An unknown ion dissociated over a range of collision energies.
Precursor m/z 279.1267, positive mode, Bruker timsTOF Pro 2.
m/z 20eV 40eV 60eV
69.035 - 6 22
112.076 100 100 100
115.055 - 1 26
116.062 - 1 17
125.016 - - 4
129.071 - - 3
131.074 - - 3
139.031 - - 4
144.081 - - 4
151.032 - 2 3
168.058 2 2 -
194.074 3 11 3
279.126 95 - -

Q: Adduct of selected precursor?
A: [M+H]+
Q: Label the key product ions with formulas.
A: 194.074 C11H13ClN+, 116.062 C9H8+, 115.055 C9H7+, 112.076 C6H10NO+, 69.035 C4H5O+
Q: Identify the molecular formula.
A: C15H19ClN2O
Q: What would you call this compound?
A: N-[2-(5-chloro-1,2,3,4-tetrahydroisoquinolin-2-yl)ethyl]cyclopropanecarboxamide
Q: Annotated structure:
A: O=C(NCCN1CCc2c(Cl)cccc2C1)C1CC1
